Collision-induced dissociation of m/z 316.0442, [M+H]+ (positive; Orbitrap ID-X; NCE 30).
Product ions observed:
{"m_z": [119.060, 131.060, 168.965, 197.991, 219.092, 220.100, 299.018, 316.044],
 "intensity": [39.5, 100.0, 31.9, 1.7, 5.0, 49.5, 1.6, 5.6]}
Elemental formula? C15H14BrN3. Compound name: 1H-benzimidazol-2-yl-N-(4-bromobenzyl)methanamine. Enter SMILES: C(NCc1nc2ccccc2[nH]1)c1ccc(Br)cc1.
